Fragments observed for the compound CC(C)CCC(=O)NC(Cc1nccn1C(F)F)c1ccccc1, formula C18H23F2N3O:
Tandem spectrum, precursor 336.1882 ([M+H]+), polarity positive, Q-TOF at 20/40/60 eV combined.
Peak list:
Small peaks [below 5%] at m/z 81.0704 103.0548 156.0689 238.1154.
Mid-size peaks [5-30%] at m/z 79.0547 83.0609 169.0767.
Big peaks [above 30% of base peak] at m/z 106.0656 133.0577 171.0924 221.0890 336.1889.
CCS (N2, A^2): 183.2
